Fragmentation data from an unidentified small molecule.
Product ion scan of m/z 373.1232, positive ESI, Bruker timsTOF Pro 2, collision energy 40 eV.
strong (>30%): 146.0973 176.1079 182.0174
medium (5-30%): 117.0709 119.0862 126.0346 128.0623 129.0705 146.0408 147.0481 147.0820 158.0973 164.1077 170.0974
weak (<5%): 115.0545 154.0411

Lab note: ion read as [M+H]+, so M = 373.1232 - 1.0073 = 372.1159 Da.
Entry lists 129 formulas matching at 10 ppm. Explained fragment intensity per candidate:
C14H15F3N6O3 +0.4 ppm, 100%
C15H19F2N4O3P -1.0 ppm, 100%
C16H19ClF2N4O2 -1.4 ppm, 100%
C19H18ClFN4O +1.6 ppm, 100%
C18H18FN4O2P +2.1 ppm, 100%
No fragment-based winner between C19H18ClFN4O and C14H15F3N6O3; C19H18ClFN4O is assigned (+1.6 ppm, RDBE 12).
Product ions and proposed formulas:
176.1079 C11H14NO+, loss of C8H5ClFN3
164.1077 C10H14NO+, loss of C9H5ClFN3
147.0820 C10H11O+, loss of C9H8ClFN4
115.0545 C9H7+, loss of C10H12ClFN4O
Portions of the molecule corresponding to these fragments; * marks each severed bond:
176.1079 *CN1CCc2ccccc2C1CO
164.1077 *N1CCc2ccccc2C1CO
147.0820 *CCc1ccccc1C(*)CO
Output: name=(2-{[1-(3-chloro-4-fluorophenyl)-1H-1,2,3-triazol-4-yl]methyl}-1,2,3,4-tetrahydroisoquinolin-1-yl)methanol; formula=C19H18ClFN4O; smiles=OCC1c2ccccc2CCN1Cc1cn(-c2ccc(F)c(Cl)c2)nn1
